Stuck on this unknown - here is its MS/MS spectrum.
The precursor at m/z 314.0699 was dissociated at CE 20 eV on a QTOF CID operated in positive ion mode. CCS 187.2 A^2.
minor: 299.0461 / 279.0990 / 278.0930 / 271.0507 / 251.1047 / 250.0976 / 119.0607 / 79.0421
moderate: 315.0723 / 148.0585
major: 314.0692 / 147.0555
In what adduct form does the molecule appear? [M+H]+
Give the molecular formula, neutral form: C16H12ClN3O2
Any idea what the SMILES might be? c1cc(C)c(NC(=O)c2cc(-c3ccncc3)on2)cc1Cl
